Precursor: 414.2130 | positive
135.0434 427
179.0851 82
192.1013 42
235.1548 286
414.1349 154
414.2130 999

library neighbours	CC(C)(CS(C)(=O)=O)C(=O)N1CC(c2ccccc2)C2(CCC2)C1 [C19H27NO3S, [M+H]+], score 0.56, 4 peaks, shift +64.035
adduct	[M+H]+
neutral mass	413.2063
formula	C21H27N5O4
fragments	235.1548 C12H19N4O+, 135.0434 C8H7O2+
rdbe	11
smiles	c1(C2CCN(CC(=O)NCc3ccc4c(c3)OCO4)CC2)nn(C)c(=O)n1C1CC1
instrument	Orbitrap ID-X
collision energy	20% (normalized)
